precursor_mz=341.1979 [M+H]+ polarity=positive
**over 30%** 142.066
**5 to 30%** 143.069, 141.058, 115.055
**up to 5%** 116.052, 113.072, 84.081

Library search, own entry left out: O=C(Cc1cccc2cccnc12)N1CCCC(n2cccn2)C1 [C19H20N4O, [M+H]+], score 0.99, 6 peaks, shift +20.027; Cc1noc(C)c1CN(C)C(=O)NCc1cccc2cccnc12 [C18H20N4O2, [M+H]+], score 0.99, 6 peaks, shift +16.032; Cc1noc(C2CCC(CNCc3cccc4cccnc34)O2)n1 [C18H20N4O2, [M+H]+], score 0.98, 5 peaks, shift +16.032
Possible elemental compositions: C14H27F3N4S (-0.7 ppm), C11H26ClFN8O (+1.2 ppm), C19H24N4O2 (+2.1 ppm); 39 CHNOPSFCl formulas within 10 ppm
Chemical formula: C19H24N4O2
Assign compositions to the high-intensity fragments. 142.066 C10H8N+, 141.058 C10H7N+, 84.081 C5H10N+
Functional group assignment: amide; urea; benzene ring; pyridine; piperidine
What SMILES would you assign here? CC(=O)N(C)C1CCN(C(=O)NCc2cccc3cccnc23)CC1
Identified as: 4-(N-methylacetamido)-N-[(quinolin-8-yl)methyl]piperidine-1-carboxamide
Instrument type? Bruker timsTOF Pro 2
Collision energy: 60 eV
CCS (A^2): 174.9
